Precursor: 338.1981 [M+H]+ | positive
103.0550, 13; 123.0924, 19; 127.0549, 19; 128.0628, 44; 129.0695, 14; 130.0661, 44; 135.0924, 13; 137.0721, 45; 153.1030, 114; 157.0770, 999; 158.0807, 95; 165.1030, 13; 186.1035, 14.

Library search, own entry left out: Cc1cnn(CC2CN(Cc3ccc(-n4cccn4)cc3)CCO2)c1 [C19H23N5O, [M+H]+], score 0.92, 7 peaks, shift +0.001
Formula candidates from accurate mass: C19H23N5O (+1.7 ppm), C19H31NS2 (+3.1 ppm), C18H27NO5 (+5.6 ppm), C12H28N5O4P (+8.7 ppm), C19H28FNOS (+9.7 ppm); 23 CHNOPSFCl formulas within 10 ppm
What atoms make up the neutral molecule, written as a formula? C19H23N5O
Tentative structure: Cn1nccc1C1OCCC1CNCc1ccc(-n2cccn2)cc1
Instrument: Bruker timsTOF Pro 2
Collision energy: 40 eV
CCS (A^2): 170.1
